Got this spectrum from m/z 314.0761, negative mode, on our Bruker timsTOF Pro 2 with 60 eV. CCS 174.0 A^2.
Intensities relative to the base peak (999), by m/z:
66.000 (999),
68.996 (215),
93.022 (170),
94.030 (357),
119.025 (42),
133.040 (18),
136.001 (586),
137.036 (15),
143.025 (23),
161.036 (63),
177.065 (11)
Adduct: [M-H]-
Formula: C13H12F3N3O3
Fragments: 161.036 C8H5N2O2-, 136.001 C4HF3NO-, 119.025 C6H3N2O-, 94.030 C5H4NO-, 93.022 C5H3NO-, 68.996 CF3-
Smiles: CC(C)(NC(=O)c1cncc(O)c1)c1cc(C(F)(F)F)on1
